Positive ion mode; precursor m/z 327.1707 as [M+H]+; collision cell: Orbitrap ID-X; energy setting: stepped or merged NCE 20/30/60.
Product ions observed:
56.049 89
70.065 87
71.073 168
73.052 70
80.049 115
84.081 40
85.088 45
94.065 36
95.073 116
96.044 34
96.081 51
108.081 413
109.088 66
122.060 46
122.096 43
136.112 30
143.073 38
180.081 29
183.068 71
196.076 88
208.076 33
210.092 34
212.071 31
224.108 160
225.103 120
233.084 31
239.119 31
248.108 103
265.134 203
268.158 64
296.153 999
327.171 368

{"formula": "C19H22N2O3", "name": "Humantenmine", "smiles": "CCC1=NC2CC3(C(=O)N(OC)c4ccccc43)C3CC1C2CO3"}
